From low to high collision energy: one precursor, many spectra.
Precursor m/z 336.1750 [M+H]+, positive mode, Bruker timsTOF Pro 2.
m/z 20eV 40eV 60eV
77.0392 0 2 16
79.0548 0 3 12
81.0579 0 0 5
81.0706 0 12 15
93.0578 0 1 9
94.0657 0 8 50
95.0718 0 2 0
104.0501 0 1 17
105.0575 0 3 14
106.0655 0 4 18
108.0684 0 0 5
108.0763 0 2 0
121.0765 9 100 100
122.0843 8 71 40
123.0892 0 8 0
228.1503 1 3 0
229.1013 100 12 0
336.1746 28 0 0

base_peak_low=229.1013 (C10H17N2O2S+); base_peak_high=121.0765 (C7H9N2+)
Which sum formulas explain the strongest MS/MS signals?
229.1013 C10H17N2O2S+; 122.0843 C7H10N2+; 121.0765 C7H9N2+; 106.0655 C7H8N+; 105.0575 C7H7N+; 104.0501 C7H6N+; 94.0657 C6H8N+; 81.0706 C6H9+
What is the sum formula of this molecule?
C17H25N3O2S
Report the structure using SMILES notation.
CCCS(=O)(=O)Nc1cccc(NC2CCCC(C#N)C2)c1C
